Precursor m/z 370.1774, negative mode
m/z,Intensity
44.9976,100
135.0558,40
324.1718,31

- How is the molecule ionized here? [M+HCOO]-
- Predicted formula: C19H23N3O2
- Major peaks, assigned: 324.1718 C19H22N3O2-; 135.0558 C7H7N2O-
- SMILES: CCC(C(=O)NCCn1cnc(C2CC2)cc1=O)c1ccccc1
- Name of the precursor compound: N-[2-(4-cyclopropyl-6-oxo-1,6-dihydropyrimidin-1-yl)ethyl]-2-phenylbutanamide
- Instrument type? Orbitrap ID-X
- Collision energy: merged NCE 15/20/60
